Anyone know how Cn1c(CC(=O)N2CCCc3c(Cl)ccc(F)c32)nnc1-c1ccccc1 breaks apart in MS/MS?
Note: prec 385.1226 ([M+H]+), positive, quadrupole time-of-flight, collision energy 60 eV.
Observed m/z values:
# Large (>30%)
118.0658 172.0878 200.0829
# Small (<5%)
77.0391 82.0292 91.0547 103.0551 104.0500 149.0646 158.0175 183.9967 184.0338
Collision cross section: 192.4
